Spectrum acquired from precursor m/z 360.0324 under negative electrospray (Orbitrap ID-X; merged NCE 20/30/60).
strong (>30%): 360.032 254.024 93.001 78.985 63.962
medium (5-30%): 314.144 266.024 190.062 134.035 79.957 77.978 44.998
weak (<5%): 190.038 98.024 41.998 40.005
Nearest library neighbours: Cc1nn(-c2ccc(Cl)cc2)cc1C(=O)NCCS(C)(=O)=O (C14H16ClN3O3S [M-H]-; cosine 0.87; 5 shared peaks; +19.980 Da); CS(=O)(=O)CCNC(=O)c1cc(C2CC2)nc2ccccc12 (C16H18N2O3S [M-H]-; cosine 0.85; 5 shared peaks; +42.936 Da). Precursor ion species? [M-H]-. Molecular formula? C12H15N3O6S2. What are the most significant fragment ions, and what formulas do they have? 266.024 C10H8N3O4S-; 254.024 C9H8N3O4S-; 98.024 C4H4NO2-; 93.001 C2H5O2S-; 79.957 O3S-; 78.985 CH3O2S-; 77.978 CH2O2S-; 63.962 O2S-. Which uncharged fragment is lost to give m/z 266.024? C2H6O2S. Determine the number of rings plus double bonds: 7. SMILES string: CS(=O)(=O)CCNS(=O)(=O)c1ccc(N2C(=O)CCC2=O)nc1.
